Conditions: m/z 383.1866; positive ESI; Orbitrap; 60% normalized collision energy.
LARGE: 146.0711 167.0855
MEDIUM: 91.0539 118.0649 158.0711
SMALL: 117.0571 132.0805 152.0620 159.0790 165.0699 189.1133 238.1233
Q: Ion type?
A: [M+H]+
Q: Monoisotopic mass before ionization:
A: 382.1794
Q: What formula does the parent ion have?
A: C24H23N4O+
Q: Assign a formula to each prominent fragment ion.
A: 167.0855 C13H11+, 146.0711 C8H8N3+, 118.0649 C8H8N+
Q: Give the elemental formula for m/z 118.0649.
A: C8H8N+
Q: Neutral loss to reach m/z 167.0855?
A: C11H12N4O
Q: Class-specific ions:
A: 91.0539 = benzyl/tropylium
Q: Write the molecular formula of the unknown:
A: C24H22N4O
Q: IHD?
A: 16
Q: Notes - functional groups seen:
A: amide, benzene ring, pyridine, pyrazole
Q: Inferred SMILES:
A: O=C(NCCn1cc(-c2cccnc2)cn1)C(c1ccccc1)c1ccccc1
